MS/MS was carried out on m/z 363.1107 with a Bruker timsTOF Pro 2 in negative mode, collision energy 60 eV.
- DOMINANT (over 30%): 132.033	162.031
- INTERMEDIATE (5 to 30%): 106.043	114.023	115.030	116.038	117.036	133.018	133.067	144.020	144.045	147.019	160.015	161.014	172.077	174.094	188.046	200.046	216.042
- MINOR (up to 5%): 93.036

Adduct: [M-H]-
Neutral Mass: 364.1172
Formula: C19H16N4O4
Rdbe: 14
Smiles: CC(c1cc2ccccc2o1)N(C)C(=O)c1n[nH]c2ccc([N+](=O)[O-])cc12
